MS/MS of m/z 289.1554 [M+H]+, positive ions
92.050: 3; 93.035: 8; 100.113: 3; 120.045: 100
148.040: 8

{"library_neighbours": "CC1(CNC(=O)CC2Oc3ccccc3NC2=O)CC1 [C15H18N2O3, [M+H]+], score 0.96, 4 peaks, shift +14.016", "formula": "C16H20N2O3", "fragments": "148.040 C8H6NO2+, 120.045 C7H6NO+, 93.035 C6H5O+", "smiles": "O=C1Nc2ccccc2OC1CC(=O)N1CCCCCC1", "name": "2-[2-(azepan-1-yl)-2-oxoethyl]-3,4-dihydro-2H-1,4-benzoxazin-3-one", "instrument": "Bruker timsTOF Pro 2", "collision_energy": "60 eV", "ccs": "167.0"}
